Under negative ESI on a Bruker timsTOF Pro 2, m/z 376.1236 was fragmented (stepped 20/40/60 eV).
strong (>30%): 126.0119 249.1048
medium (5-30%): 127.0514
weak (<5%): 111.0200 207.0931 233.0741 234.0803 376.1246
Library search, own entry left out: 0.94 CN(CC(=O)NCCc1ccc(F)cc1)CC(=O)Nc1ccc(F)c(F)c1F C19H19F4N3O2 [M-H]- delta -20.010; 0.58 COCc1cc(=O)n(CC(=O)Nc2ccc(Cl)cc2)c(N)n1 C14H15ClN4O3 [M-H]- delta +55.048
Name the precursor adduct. [M-H]-
Which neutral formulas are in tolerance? C19H21ClFN3O2 (+0.6 ppm), C10H24ClN5O8 (-1.2 ppm), C10H25FN5O5PS (+2.8 ppm), C10H28N5O4PS2 (-3.1 ppm), C18H24N3O2PS (-4.8 ppm); 100 CHNOPSFCl formulas within 10 ppm
Suggest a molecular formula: C19H21ClFN3O2
Assign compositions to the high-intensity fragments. 249.1048 C13H14FN2O2-, 127.0514 C5H7N2O2-, 126.0119 C6H5ClN-
Detected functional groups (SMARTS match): amide; tertiary amine; benzene ring; aryl fluoride; aryl chloride
Connectivity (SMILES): CN(CC(=O)NCCc1ccc(F)cc1)CC(=O)Nc1ccc(Cl)cc1
